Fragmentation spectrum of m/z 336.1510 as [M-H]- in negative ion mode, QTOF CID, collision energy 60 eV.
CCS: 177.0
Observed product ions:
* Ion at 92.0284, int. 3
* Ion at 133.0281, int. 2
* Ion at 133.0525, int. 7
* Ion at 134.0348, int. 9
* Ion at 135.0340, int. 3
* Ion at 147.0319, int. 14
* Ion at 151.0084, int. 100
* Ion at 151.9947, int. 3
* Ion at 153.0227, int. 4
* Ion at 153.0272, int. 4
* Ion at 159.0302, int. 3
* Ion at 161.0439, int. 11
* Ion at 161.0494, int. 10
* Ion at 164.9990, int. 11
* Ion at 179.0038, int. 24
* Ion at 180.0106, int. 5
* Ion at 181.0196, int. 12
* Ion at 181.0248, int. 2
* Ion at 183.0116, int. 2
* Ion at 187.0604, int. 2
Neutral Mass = 337.1572
Precursor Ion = C15H22N5O2S-
Fragments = 179.0038 C6H3N4OS-, 151.0084 C5H3N4S-, 147.0319 C6H3N4O-
Formula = C15H23N5O2S
Rdbe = 7
Groups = lactam, tertiary amine, thioether, pyrimidine
Name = 4-{[3-(2-methyl-1,4-oxazepan-4-yl)propyl]amino}-5H,6H,7H-pyrimido[4,5-b][1,4]thiazin-6-one
Smiles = CC1CN(CCCNc2ncnc3c2NC(=O)CS3)CCCO1
